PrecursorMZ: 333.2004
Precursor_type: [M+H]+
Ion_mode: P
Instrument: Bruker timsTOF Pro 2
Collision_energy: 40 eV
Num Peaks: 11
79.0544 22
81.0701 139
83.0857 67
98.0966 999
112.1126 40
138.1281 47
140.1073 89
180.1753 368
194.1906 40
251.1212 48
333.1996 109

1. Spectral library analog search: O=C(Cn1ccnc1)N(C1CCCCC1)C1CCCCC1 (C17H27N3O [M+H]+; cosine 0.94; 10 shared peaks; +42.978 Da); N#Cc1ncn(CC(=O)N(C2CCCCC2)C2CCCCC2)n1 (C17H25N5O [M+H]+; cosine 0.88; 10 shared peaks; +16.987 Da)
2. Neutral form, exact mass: 332.1922
3. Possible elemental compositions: C19H28N2OS (+2.7 ppm), C9H26F2N8OS (+3.9 ppm), C11H24F4N6O (-5.0 ppm), C16H26F2N2O3 (+5.9 ppm), C16H32N2OS2 (-7.5 ppm); 29 CHNOPSFCl formulas within 10 ppm
4. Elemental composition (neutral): C19H28N2OS
5. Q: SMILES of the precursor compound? O=C(CSc1ccncc1)N(C1CCCCC1)C1CCCCC1
6. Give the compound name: N,N-dicyclohexyl-2-(pyridin-4-ylsulfanyl)acetamide
